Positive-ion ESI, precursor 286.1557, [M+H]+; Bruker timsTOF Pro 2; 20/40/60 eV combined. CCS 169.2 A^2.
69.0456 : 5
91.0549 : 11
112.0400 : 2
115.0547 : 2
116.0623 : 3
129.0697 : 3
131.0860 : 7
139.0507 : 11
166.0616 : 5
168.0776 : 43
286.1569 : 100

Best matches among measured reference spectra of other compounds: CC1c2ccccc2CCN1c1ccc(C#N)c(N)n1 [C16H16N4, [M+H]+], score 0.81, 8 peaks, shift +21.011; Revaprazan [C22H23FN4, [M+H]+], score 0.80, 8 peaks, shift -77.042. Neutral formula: C16H19N3O2. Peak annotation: 168.0776 C7H10N3O2+; 139.0507 C6H7N2O2+; 91.0549 C7H7+. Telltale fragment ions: 91.0549 = benzyl/tropylium. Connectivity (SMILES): O(C)c1cc(OC)nc(N2CCC(c3ccccc3)C2)n1.
